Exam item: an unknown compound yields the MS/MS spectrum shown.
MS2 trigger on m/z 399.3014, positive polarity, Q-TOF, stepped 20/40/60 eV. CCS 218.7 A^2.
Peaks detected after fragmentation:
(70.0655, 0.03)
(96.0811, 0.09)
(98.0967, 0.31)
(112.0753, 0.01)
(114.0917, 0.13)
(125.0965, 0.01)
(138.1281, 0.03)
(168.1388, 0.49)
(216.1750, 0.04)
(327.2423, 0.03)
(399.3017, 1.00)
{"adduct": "[M+H]+", "formula": "C25H38N2O2", "smiles": "Cc1ccc(CCC2CCN(C(=O)CN3CCC(OC4CCC4)CC3)CC2)cc1"}
